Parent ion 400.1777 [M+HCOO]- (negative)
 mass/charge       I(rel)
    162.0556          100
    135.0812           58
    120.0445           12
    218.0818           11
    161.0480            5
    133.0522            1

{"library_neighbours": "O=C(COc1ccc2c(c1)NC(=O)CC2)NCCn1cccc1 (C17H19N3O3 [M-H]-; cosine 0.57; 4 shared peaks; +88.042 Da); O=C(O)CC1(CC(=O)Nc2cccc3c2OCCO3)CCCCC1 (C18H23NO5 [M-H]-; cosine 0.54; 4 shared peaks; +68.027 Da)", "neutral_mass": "355.1784", "formula": "C21H25NO4", "precursor_ion": "C22H26NO6-", "fragments": "218.0818 C12H12NO3-, 162.0556 C9H8NO2-, 161.0480 C9H7NO2-, 135.0812 C9H11O-, 120.0445 C7H6NO-", "smiles": "CC(C)c1ccccc1OCC(O)COc1ccc2c(c1)NC(=O)CC2", "name": "7-{2-hydroxy-3-[2-(propan-2-yl)phenoxy]propoxy}-1,2,3,4-tetrahydroquinolin-2-one", "instrument": "Bruker timsTOF Pro 2", "collision_energy": "40 eV", "ccs": "213.2"}
